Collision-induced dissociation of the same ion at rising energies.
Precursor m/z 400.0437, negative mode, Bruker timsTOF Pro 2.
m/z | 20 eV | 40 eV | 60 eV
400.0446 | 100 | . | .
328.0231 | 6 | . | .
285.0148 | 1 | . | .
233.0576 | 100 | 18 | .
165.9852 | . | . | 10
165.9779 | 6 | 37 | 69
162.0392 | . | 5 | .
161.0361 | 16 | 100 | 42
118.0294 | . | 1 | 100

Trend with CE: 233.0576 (C11H9N2O4-) dominant early, 118.0294 (C7H4NO-) dominant late.
{"adduct": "[M-H]-", "formula": "C18H15N3O4S2", "smiles": "O=C(O)CCNC(=O)c1ccc(NC(=O)c2cnc(-c3ccsc3)s2)cc1", "name": "3-({4-[2-(thiophen-3-yl)-1,3-thiazole-5-amido]phenyl}formamido)propanoic acid"}
